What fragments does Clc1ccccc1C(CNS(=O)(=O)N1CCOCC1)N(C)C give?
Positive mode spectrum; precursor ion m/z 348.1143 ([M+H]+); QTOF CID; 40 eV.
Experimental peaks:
tall (above 30% of base peak): 125.016	108.012
medium (5-30%): 261.047	168.058	152.026	117.058
Collision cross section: 175.7
